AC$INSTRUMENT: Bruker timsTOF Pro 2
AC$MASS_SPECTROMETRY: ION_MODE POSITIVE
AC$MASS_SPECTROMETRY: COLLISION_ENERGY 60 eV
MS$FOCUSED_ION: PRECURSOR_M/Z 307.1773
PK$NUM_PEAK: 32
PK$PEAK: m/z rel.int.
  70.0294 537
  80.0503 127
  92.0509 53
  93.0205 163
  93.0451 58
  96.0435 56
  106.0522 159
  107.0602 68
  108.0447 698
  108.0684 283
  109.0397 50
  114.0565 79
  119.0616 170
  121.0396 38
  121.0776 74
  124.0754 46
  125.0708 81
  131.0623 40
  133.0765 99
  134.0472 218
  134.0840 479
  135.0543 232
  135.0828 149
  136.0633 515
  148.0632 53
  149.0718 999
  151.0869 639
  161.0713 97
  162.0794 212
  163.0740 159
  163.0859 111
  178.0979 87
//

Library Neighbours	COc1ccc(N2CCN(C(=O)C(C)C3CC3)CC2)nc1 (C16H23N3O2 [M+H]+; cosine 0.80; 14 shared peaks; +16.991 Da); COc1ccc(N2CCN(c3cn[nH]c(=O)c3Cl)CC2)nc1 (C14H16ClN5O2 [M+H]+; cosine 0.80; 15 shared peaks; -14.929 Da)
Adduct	[M+H]+
Formula	C15H22N4O3
Fragments	151.0869 C8H11N2O+, 149.0718 C8H9N2O+, 136.0633 C7H8N2O+, 135.0543 C7H7N2O+, 134.0840 C8H10N2+, 108.0684 C6H8N2+, 108.0447 C6H6NO+, 70.0294 C3H4NO+
Rdbe	7
Groups	methoxy, urea, pyridine, piperazine, morpholine
Smiles	COc1ccc(N2CCN(C(=O)N3CCOCC3)CC2)nc1
